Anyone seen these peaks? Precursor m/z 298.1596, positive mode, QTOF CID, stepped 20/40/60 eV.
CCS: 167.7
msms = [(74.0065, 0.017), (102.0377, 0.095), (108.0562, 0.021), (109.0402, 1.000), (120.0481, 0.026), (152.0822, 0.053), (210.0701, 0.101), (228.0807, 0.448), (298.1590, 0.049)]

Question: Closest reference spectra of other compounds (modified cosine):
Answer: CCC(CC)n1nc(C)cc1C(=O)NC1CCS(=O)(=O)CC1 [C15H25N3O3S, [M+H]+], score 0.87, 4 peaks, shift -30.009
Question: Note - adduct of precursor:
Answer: [M+H]+
Question: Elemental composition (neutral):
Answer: C14H23N3O2S
Question: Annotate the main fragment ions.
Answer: 228.0807 C9H14N3O2S+; 210.0701 C9H12N3OS+; 109.0402 C5H5N2O+
Question: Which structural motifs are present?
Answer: amide; pyrazole
Question: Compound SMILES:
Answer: CCC(CC)n1nc(C)cc1C(=O)N1CC[S+]([O-])CC1
